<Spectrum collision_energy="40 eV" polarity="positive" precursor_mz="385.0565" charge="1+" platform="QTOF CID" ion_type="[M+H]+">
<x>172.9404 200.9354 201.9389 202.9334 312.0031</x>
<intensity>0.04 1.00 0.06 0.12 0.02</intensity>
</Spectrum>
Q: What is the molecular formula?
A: C16H18BrFN2O3
Q: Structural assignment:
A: CN(C)C(=O)C1CC2OCCC2N1C(=O)c1cc(F)ccc1Br
